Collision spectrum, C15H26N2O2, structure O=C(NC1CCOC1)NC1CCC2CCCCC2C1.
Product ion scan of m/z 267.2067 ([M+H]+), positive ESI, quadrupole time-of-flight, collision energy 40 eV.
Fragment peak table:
+++ (> 30 %): 71.0494; 81.0700; 88.0759; 95.0859. ++ (5–30 %): 70.0654; 79.0544; 131.0823; 267.2070.
Collision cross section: 169.6
